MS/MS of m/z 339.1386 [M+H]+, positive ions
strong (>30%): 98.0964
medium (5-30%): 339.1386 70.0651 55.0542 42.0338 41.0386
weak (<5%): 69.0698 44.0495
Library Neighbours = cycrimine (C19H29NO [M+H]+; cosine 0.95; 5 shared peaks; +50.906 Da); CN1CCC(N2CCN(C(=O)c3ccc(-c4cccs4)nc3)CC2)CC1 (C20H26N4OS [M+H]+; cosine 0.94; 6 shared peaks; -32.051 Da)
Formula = C17H18N6S
Fragments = 98.0964 C6H12N+; 70.0651 C4H8N+; 55.0542 C4H7+; 42.0338 C2H4N+; 41.0386 C3H5+
Smiles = c1ccc2[nH]c(-c3nn4c(CN5CCCCC5)nnc4s3)cc2c1
Instrument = Orbitrap ID-X, MSn scans merged into one pseudo-MS2
Collision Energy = merged NCE 20/30/40/60
